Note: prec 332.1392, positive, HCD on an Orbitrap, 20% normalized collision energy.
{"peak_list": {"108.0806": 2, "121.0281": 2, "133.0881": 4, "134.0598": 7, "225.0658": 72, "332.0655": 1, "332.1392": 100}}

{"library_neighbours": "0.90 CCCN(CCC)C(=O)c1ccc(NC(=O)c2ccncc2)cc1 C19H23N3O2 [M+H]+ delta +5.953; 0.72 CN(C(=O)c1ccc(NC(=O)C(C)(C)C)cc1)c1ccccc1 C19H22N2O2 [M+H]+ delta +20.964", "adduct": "[M+H]+", "candidate_formulas": "C20H17N3O2 (-0.5 ppm), C17H21ClF3N (+1.4 ppm), C14H28Cl2FNS (+4.7 ppm); 29 CHNOPSFCl formulas within 5 ppm", "formula": "C20H17N3O2", "rdbe": "14", "smiles": "CN(C(=O)c1ccc(NC(=O)c2ccncc2)cc1)c1ccccc1", "name": "N-{4-[(methylanilino)carbonyl]phenyl}isonicotinamide"}
